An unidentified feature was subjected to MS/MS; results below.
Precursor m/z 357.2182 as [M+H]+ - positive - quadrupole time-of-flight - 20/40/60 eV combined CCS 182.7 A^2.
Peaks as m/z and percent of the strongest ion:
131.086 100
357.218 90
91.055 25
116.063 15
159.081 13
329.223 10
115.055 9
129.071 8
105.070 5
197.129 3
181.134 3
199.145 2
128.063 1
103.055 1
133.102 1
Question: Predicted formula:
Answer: C21H28N2O3
Question: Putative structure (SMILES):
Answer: Cc1cccc(C2(C(=O)N3CCC(C4CCC(C(N)=O)O4)CC3)CC2)c1
